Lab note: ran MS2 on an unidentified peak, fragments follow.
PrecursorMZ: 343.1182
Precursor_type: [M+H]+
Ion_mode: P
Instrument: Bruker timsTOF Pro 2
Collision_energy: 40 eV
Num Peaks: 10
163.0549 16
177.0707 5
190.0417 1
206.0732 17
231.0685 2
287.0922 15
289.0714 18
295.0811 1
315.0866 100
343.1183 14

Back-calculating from [M+H]+, 343.1182 - 1.0073 yields a neutral mass of 342.1109 Da.
Taking C15H14F4N4O from the 81 candidates at 10 ppm (+1.6 ppm error, RDBE 9).
Which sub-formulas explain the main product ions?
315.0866 C13H11F4N4O+, loss of ethylene (C2H4)
289.0714 C11H9F4N4O+, loss of C4H6
287.0922 C12H11F4N4+, loss of C3H4O
177.0707 C11H10FO+, loss of C4H5F3N4
Possible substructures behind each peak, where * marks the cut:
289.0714 *N(CC(F)(F)F)C(=O)c1ccc(-n2cncn2)c(F)c1
Output: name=N-cyclobutyl-3-fluoro-4-(1H-1,2,4-triazol-1-yl)-N-(2,2,2-trifluoroethyl)benzamide; formula=C15H14F4N4O; smiles=O=C(c1ccc(-n2cncn2)c(F)c1)N(CC(F)(F)F)C1CCC1
Caveat: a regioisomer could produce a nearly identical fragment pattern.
